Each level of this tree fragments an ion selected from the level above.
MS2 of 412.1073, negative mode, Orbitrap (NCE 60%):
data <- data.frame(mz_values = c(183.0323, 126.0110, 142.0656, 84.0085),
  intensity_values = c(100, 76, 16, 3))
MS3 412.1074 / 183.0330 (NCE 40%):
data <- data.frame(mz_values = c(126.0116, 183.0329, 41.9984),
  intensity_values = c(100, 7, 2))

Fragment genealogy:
C21H19ClN3O4-, minus C13H11NO3 gives C8H8ClN2O-
{"adduct": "[M+HCOO]-", "formula": "C20H18ClN3O2", "smiles": "O=C(CCc1ccc2ccccc2n1)NCC(=O)Nc1ccc(Cl)cc1"}
